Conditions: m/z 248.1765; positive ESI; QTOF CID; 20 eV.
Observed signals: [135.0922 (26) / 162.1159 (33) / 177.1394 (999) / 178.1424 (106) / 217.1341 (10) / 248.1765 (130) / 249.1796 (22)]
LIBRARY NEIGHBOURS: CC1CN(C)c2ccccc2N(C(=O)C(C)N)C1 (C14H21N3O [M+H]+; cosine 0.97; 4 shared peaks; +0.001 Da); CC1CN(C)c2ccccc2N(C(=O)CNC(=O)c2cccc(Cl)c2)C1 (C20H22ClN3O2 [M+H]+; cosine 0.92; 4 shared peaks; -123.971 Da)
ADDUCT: [M+H]+
CANDIDATE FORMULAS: C11H22FN3O2 (-1.5 ppm), C14H21N3O (+3.1 ppm), C7H18FN9 (+9.3 ppm); 5 CHNOPSFCl formulas within 10 ppm
FORMULA: C14H21N3O
SMILES: CNCC(=O)N1CC(C)CN(C)c2ccccc21
